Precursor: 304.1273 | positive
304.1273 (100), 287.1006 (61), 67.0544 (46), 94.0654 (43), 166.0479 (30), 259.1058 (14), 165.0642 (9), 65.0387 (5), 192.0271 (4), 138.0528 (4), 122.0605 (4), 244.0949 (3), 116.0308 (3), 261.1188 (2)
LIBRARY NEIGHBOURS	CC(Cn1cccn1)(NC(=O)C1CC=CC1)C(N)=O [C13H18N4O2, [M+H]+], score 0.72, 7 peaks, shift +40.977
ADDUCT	[M+H]+
FORMULA	C13H16F3N3O2
FRAGMENTS	287.1006 C13H14F3N2O2+, 259.1058 C12H14F3N2O+, 192.0271 C7H5F3NO2+, 166.0479 C6H7F3NO+, 165.0642 C6H8F3N2+, 94.0654 C6H8N+, 67.0544 C5H7+, 65.0387 C5H5+
NEUTRAL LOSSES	H3N (ammonia) to 287.1006; CH3NO (formamide (or NH3 + CO)) to 259.1058
SMILES	N#CC1(C(=O)N2CC(C(N)=O)C(C(F)(F)F)C2)CCCC1
NAME	(3S,4S)-1-(1-cyanocyclopentanecarbonyl)-4-(trifluoromethyl)pyrrolidine-3-carboxamide
INSTRUMENT	Bruker timsTOF Pro 2
COLLISION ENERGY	stepped 20/40/60 eV
CCS	161.7
